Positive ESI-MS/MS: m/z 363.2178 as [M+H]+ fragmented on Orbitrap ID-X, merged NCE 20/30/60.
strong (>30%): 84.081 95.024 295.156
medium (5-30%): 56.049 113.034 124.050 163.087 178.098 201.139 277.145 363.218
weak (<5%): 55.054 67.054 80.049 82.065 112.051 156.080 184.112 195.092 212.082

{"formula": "C22H26N4O", "smiles": "O=C(c1ccnn1C1CCCC1)N1CCC(c2c[nH]c3ccccc23)CC1"}
